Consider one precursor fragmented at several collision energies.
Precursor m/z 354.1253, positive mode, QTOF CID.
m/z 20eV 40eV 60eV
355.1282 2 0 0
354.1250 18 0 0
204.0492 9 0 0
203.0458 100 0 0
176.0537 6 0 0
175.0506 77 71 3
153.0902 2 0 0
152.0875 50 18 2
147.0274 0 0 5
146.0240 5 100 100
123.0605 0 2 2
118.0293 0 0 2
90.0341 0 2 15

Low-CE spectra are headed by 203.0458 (C10H7N2O3+); high-CE spectra are headed by 146.0240 (C8H4NO2+).
Q: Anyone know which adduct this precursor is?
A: [M+H]+
Q: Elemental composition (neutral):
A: C19H16FN3O3
Q: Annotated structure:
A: O=C(Cn1c(=O)[nH]c2ccccc2c1=O)N1CCc2ccc(F)cc2C1
Q: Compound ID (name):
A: 3-[2-(7-fluoro-1,2,3,4-tetrahydroisoquinolin-2-yl)-2-oxoethyl]-1,2,3,4-tetrahydroquinazoline-2,4-dione
